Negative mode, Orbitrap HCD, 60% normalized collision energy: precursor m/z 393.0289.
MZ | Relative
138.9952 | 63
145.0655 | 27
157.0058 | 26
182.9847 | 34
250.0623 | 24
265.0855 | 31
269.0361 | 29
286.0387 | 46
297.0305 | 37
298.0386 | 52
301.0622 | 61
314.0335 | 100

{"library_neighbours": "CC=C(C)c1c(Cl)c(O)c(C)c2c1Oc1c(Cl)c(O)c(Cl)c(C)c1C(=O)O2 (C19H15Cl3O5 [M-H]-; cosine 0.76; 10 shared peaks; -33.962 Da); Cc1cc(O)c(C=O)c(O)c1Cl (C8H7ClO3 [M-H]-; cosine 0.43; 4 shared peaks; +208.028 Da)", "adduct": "[M-H]-", "formula": "C19H16Cl2O5", "fragments": "314.0335 C17H11ClO4-, 301.0622 C17H14ClO3-, 298.0386 C17H11ClO3-, 182.9847 C8H4ClO3-, 157.0058 C7H6ClO2-, 145.0655 C10H9O-, 138.9952 C7H4ClO-", "class": "Depsides and depsidones", "groups": "lactone; phenol; benzene ring; aryl chloride", "smiles": "CC=C(C)c1c(Cl)c(O)c(C)c2c1Oc1cc(O)c(Cl)c(C)c1C(=O)O2", "name": "Ustin II"}
